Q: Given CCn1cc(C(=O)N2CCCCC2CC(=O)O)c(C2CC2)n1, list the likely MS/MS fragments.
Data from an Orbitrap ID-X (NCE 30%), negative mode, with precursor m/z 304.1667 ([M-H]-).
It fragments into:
{"mz": [260.1767, 107.0610, 178.0982, 304.1668, 135.0924, 41.9981], "i": [1.00, 0.21, 0.11, 0.10, 0.08, 0.03]}
